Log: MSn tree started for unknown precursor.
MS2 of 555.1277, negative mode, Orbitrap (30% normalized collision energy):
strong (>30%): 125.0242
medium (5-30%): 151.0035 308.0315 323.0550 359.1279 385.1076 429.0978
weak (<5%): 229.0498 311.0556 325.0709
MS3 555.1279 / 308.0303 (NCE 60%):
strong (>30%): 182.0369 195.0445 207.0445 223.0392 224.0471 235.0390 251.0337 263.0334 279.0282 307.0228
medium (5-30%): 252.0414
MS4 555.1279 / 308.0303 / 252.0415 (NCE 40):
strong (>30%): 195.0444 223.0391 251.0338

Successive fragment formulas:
C31H23O10-, minus C14H15O4 gives C17H8O6-, minus C2O2 gives C15H8O4-
adduct: [M-H]-
formula: C31H24O10
class: Flavonoids / Biflavonoids and polyflavonoids
smiles: c1(O)cc(O)cc2c1C(=O)C(C1C(=O)c3c(O)cc(O)cc3OC1c1ccc(OC)cc1)C(c1ccc(O)cc1)O2
name: Sikokianin C
